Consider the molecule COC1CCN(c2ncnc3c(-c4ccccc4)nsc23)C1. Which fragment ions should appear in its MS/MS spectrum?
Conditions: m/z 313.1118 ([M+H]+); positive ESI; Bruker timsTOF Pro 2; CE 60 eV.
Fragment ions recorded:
**mid-size peaks (5–30 %)** 104.0498 111.0014 269.0494
**big peaks (> 30 %)** 138.0122 212.0282 214.0435 241.0545 253.0545
CCS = 172.4
